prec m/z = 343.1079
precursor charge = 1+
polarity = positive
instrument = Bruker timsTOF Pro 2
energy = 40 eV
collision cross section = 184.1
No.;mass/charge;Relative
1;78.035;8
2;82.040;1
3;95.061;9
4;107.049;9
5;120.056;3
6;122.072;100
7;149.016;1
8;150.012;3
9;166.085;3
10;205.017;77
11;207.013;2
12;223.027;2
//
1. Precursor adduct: [M+H]+
2. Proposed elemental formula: C16H15ClN6O
3. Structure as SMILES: O=C(NC1(c2nnc[nH]2)CCC1)c1cc(-c2ccccc2Cl)[nH]n1
